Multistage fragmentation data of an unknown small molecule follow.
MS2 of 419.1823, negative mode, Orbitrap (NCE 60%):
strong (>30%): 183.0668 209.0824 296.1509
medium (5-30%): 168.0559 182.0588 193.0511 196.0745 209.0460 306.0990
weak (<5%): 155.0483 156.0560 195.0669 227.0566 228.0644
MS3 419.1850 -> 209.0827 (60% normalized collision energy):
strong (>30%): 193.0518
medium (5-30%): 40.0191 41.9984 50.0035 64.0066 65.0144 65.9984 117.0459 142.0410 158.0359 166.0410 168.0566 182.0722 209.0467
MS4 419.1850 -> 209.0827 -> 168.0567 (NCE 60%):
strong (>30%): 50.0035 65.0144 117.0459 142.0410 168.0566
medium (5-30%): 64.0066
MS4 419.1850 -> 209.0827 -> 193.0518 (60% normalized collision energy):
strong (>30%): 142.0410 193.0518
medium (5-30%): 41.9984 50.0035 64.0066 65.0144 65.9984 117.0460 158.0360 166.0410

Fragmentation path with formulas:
C22H23N6O3- -(C10H14N2O3)-> C12H9N4- -(C2H3N)-> C10H6N3-
C22H23N6O3- -(C10H14N2O3)-> C12H9N4- -(CH4)-> C11H5N4-
{"adduct": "[M-H]-", "formula": "C22H24N6O3", "smiles": "N1(CCn2c(N)c(C(=O)NCc3ccco3)c3nc4ccccc4nc32)CCOCC1"}
